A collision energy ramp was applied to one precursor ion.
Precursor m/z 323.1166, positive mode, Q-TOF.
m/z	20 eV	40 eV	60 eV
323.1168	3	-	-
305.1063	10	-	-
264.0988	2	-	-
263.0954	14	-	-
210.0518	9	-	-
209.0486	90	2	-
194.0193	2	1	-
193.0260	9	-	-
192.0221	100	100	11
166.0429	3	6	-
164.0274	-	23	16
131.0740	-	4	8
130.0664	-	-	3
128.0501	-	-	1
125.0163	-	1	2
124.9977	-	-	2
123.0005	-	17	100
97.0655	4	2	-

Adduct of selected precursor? [M+H]+. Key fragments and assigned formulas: 263.0954 C14H16ClN2O+, 209.0486 C10H10ClN2O+, 192.0221 C10H7ClNO+, 164.0274 C9H7ClN+. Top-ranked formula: C16H19ClN2O3. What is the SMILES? CCC(C)(CC(=O)O)NC(=O)c1c(Cl)c2ccccc2n1C.
